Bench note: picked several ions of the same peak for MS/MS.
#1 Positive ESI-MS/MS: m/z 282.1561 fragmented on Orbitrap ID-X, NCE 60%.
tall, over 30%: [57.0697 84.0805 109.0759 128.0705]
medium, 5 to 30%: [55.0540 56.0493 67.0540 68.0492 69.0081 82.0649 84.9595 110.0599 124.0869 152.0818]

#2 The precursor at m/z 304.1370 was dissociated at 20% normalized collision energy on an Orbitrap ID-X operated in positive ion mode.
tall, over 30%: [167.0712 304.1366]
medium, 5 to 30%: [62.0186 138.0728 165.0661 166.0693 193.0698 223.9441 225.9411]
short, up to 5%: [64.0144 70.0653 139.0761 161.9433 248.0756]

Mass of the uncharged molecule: 281.1488 from 282.1561 as [M+H]+, 281.1478 from 304.1370 as [M+Na]+.
{"formula": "C12H19N5O3", "fragments": "from the [M+Na]+ precursor, 248.0756 C8H11N5NaO3+; 70.0653 C4H8N+", "smiles": "CC(C)(C)n1nnc(C(=O)N2CCCCC2C(=O)O)n1"}
